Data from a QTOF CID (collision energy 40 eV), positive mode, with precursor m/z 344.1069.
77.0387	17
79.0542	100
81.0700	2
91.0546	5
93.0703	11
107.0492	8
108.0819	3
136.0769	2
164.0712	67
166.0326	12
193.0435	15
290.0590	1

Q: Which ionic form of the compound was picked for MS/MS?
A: [M+H]+
Q: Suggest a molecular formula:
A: C17H17N3O3S
Q: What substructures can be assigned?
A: amide; imide; nitrile; thiophene
Q: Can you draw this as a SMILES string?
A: Cc1sc(NC(=O)CN2C(=O)C3CC=CCC3C2=O)c(C#N)c1C
